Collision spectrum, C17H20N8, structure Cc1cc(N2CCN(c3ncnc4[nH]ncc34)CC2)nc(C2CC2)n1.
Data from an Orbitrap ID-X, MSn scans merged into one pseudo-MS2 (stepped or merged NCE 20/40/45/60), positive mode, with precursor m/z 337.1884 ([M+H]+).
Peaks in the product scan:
337.1884 289 C17H21N8+
227.1293 38
202.1338 28 C12H16N3+
188.0930 999 C9H10N5+
176.1182 164 C10H14N3+
162.0773 123 C7H8N5+
119.0351 133 C5H3N4+
111.0551 42
108.0681 95 C6H8N2+
70.0650 46 C4H8N+
68.0494 38 C4H6N+
64.0181 134 C4H2N+
